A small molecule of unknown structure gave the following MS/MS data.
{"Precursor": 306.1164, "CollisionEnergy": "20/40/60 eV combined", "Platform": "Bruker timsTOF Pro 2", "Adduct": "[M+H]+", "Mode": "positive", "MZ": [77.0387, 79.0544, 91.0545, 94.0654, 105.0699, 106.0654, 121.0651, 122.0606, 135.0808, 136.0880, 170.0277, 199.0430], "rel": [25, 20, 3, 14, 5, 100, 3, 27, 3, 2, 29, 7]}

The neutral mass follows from [M+H]+ as 306.1164 - 1.0073 = 305.1091 Da.
Taking C16H19NO3S from the 37 candidates at 10 ppm (+1.8 ppm error, RDBE 8).
Formulas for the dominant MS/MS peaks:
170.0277 C7H8NO2S+, loss of C9H12O
106.0654 C7H8N+, loss of C9H12O3S
94.0654 C6H8N+, loss of C10H12O3S
79.0544 C6H7+, loss of C10H13NO3S
77.0387 C6H5+, loss of C10H15NO3S; phenyl
Pretty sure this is 2-methoxy-4,5-dimethyl-N-(4-methylphenyl)benzene-1-sulfonamide, C16H19NO3S, SMILES c1(C)cc(S(=O)(=O)Nc2ccc(C)cc2)c(OC)cc1C.
